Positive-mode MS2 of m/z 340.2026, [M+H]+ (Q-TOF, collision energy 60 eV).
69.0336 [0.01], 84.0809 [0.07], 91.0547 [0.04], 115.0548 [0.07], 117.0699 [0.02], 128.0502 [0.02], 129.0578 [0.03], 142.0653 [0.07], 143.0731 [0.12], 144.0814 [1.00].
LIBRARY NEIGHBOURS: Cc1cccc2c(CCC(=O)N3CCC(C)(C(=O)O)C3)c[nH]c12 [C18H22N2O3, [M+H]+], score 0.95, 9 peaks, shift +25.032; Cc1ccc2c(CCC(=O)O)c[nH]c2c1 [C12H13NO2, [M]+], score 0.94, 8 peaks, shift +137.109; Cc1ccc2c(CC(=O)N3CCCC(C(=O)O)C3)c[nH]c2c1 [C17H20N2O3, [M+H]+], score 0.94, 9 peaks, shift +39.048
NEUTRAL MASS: 339.1947
FORMULA: C20H25N3O2
DIAGNOSTIC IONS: 84.0809 = tetrahydropyridinium (piperidine type)
SMILES: Cc1cccc2c(CC(=O)N3CCC(NC(=O)C4CC4)CC3)c[nH]c12
NAME: N-{1-[2-(7-methyl-1H-indol-3-yl)acetyl]piperidin-4-yl}cyclopropanecarboxamide
